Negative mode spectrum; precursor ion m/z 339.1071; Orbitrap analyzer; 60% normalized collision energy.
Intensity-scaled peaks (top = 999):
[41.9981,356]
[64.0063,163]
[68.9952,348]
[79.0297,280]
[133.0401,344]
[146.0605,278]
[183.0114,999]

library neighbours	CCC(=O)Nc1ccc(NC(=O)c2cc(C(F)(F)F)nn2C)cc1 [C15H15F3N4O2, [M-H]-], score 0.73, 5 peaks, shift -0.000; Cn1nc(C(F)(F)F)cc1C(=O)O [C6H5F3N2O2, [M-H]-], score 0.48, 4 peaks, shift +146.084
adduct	[M-H]-
formula	C15H15F3N4O2
fragments	79.0297 C4H3N2-, 68.9952 CF3-, 41.9981 CNO-
diagnostic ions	41.9981 = cyanate
smiles	O=C(Nc1cnn(CC(F)(F)F)c1)NC1c2ccccc2CC1O
